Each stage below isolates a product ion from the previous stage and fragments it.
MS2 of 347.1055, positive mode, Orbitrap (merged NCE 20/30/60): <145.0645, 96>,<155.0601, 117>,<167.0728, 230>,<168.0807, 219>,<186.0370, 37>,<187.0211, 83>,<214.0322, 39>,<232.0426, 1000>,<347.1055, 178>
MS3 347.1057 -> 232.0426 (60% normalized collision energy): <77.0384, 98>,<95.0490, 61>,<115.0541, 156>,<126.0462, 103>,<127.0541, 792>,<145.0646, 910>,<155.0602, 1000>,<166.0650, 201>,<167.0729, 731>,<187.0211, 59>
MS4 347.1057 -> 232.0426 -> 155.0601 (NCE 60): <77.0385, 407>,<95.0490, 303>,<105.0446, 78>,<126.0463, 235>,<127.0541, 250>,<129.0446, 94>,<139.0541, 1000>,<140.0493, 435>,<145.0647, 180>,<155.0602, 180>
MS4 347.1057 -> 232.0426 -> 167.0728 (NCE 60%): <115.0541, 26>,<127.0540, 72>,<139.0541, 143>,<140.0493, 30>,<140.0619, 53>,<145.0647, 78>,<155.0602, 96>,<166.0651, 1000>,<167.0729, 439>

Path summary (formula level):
C17H19N2O4S+ -(C5H9NO2)-> C12H10NO2S+ -(HO2S)-> C12H9N+
1. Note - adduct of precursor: [M+H]+
2. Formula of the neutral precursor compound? C17H18N2O4S
3. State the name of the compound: 2-[1-methyl-2-(4-morpholinyl)-2-oxoethyl]-2H-naphtho[1,8-cd]isothiazole 1,1-dioxide
4. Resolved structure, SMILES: CC(C(=O)N1CCOCC1)N1c2cccc3cccc(c23)S1(=O)=O
